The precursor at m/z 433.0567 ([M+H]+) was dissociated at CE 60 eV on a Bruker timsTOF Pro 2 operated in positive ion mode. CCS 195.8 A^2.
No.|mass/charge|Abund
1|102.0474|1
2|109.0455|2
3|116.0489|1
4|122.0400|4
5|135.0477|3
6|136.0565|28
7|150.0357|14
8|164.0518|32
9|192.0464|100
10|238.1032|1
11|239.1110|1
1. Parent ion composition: C20H19BrFN2O3+
2. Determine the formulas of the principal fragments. 192.0464 C10H7FNO2+, 164.0518 C9H7FNO+, 150.0357 C8H5FNO+, 136.0565 C8H7FN+, 135.0477 C8H6FN+, 122.0400 C7H5FN+
3. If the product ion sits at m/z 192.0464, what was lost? C10H12BrNO
4. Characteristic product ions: 109.0455 = fluorobenzyl
5. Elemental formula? C20H18BrFN2O3
6. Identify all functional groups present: amide; lactam; benzene ring; morpholine; aryl fluoride; aryl bromide
7. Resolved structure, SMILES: O=C1CCc2cc(C(=O)N3CCOC(c4ccccc4Br)C3)c(F)cc2N1
